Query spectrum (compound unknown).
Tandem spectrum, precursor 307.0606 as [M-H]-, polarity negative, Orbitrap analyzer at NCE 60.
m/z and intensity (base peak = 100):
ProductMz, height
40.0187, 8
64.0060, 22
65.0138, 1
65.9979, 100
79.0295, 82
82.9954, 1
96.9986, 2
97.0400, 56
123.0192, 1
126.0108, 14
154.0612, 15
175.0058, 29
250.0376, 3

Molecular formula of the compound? C13H13ClN4O3. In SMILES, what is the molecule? Cn1c(NC(=O)Nc2cccc(Cl)c2)cc(=O)n(C)c1=O.
